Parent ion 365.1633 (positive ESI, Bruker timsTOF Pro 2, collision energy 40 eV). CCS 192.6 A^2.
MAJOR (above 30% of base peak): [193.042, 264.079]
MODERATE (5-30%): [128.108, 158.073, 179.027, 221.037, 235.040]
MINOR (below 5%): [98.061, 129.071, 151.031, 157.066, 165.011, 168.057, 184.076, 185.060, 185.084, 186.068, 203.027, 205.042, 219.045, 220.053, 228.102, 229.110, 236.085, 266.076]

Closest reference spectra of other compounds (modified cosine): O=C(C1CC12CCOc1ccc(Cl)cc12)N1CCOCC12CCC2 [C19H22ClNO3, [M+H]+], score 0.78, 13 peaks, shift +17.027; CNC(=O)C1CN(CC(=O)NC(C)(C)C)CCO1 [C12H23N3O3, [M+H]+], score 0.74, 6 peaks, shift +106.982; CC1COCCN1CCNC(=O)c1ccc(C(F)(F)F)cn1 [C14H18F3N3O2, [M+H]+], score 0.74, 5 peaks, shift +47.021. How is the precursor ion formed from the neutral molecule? [M+H]+. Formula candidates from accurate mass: C12H25ClN8OS (-0.1 ppm), C19H25ClN2O3 (+1.8 ppm), C11H23F3N4O6 (-2.6 ppm), C20H20N4O3 (+6.8 ppm), C16H29ClN2O3S (-7.5 ppm); 80 CHNOPSFCl formulas within 10 ppm. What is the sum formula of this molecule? C19H25ClN2O3. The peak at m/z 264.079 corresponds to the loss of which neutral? C5H11NO. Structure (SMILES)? CC1COCCN1CCNC(=O)C1CC12CCOc1ccc(Cl)cc12.
